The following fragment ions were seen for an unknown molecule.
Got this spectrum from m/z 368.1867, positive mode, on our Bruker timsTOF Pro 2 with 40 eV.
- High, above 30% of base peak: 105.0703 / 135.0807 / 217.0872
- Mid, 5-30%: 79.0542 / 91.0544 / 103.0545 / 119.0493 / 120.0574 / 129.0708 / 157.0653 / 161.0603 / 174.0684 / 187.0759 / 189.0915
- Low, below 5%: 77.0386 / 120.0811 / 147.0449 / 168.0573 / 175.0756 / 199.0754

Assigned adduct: [M+H]+. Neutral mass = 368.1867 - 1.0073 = 367.1794 Da.
Searched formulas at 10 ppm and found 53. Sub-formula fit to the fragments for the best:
C15H25N7O2S +1.0 ppm, 100%
C22H25NO4 +2.9 ppm, 100%
C17H26ClN5O2 +5.2 ppm, 100%
C16H26N5O3P +5.7 ppm, 100%
C15H22FN7O3 +7.1 ppm, 100%
Coverage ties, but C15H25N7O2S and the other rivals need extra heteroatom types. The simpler C22H25NO4 is right (+2.9 ppm; RDBE 11).
Sub-formulas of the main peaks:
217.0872 C13H13O3+, loss of C9H13NO
189.0915 C12H13O2+, loss of C10H13NO2
135.0807 C9H11O+, loss of C13H15NO3
105.0703 C8H9+, loss of C14H17NO4
91.0544 C7H7+, loss of C15H19NO4; benzyl/tropylium
Our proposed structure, COCc1ccc(CNC(=O)C2CC23CCOc2ccc(OC)cc23)cc1, matches the formula C22H25NO4.
